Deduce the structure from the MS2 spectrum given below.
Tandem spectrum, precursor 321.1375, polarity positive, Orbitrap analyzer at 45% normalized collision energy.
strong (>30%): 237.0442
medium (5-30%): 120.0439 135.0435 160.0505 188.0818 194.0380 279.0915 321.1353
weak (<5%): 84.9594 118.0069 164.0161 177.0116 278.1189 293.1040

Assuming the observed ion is [M+H]+, M is 321.1375 - 1.0073 = 320.1302 Da.
There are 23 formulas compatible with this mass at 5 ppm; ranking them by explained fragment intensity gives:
C15H20N4O2S -1.5 ppm, 97%
C7H22ClFN8OS -2.4 ppm, 91%
C13H22FN2O4P +0.3 ppm, 82%
C10H21ClN8S +1.2 ppm, 80%
C9H19F3N4O5 -1.7 ppm, 75%
Since C15H20N4O2S explains more fragment intensity than any rival, it was chosen (-1.5 ppm, RDBE 8).
Taking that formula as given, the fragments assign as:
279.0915 C12H15N4O2S+, loss of propene (C3H6)
237.0442 C9H9N4O2S+, loss of C6H12
Annotated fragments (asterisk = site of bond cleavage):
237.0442 *Oc1ccccc1Nc1nc(=O)[nH]nc1S*
The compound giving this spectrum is 5-(2-isopropoxyanilino)-6-(propylsulfanyl)-1,2,4-triazin-3(2H)-one, C15H20N4O2S, SMILES c1ccc(OC(C)C)c(Nc2nc(=O)[nH]nc2SCCC)c1.
